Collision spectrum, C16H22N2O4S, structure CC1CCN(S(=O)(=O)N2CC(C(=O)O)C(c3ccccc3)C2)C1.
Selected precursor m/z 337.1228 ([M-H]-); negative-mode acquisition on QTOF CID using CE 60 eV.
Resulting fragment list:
TALL, > 30 %: 117.0715 [C9H9-]
MEDIUM, 5–30 %: 78.9732 [HNO2S-],115.0552 [C9H7-]
SHORT, ≤ 5 %: 163.0541 [C5H11N2O2S-]
CCS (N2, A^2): 177.1
